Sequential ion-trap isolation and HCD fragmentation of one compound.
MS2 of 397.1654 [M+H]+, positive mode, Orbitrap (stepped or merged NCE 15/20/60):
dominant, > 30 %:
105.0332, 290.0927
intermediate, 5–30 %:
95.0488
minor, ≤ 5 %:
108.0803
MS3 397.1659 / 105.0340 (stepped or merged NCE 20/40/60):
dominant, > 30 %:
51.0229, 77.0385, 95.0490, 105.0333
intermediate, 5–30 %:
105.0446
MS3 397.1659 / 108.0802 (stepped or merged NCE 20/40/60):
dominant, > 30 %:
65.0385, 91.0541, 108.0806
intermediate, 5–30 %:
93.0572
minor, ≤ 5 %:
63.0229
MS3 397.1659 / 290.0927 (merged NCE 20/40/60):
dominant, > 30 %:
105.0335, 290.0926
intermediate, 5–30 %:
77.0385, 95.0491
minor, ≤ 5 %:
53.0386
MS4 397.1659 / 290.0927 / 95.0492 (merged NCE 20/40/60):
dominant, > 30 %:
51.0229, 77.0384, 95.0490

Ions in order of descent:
C24H21N4O2+, minus C17H16N4O gives C7H5O+
C24H21N4O2+, minus C17H11N3O2 gives C7H10N+
C24H21N4O2+, minus C7H9N gives C17H12N3O2+
Question: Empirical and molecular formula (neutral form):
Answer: C24H20N4O2
Question: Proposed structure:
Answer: Cc1ccccc1NC(=O)c1cnn(-c2ccccc2)c1NC(=O)c1ccccc1
